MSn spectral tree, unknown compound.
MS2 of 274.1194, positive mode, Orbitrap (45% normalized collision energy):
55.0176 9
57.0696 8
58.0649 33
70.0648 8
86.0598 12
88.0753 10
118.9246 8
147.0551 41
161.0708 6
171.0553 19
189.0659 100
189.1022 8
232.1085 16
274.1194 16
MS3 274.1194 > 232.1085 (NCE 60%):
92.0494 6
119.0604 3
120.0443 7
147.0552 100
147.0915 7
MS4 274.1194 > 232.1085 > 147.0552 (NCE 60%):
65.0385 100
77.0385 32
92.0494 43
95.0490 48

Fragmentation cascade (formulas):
C14H16N3O3+ -(C2H2O)-> C12H14N3O2+ -(C4H7NO)-> C8H7N2O+
{"adduct": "[M+H]+", "formula": "C14H15N3O3", "smiles": "CC1C(=O)N(c2ccc3c(c2)NC(=O)CC3)C(=O)N1C"}
